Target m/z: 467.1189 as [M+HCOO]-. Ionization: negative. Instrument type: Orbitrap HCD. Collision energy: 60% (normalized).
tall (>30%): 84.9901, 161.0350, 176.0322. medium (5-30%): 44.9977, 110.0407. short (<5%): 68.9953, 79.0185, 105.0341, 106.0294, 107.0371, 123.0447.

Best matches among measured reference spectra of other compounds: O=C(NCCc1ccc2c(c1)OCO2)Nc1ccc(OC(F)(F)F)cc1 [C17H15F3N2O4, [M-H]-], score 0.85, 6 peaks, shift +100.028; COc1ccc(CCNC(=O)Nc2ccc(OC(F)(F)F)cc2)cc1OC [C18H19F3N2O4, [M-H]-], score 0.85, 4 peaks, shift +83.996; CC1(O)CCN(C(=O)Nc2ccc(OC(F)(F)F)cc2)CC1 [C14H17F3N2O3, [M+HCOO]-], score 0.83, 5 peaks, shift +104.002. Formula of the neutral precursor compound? C19H17F3N4O4. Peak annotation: 161.0350 C8H5N2O2-; 84.9901 CF3O-. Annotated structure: c1cc(NC(=O)NCCCn2nc(-c3ccco3)ccc2=O)ccc1OC(F)(F)F.
